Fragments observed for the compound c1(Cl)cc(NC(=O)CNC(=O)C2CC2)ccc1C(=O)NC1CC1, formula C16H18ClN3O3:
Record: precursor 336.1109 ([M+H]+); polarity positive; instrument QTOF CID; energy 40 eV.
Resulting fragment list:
154.006:100 69.034:14 98.061:9 126.011:7 211.028:3
CCS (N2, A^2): 184.1
